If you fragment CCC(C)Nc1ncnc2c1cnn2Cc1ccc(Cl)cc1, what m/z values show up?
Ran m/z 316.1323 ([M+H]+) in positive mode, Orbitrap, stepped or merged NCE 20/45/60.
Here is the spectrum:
- big peaks, 30-100%: 125.015 [C7H6Cl+] / 260.070 [C12H11ClN5+] / 316.132 [C16H19ClN5+]
- mid-size peaks, 5-30%: 224.093 [C12H10N5+]
- small peaks, 0-5%: 57.070 [C4H9+] / 148.062 [C6H6N5+]
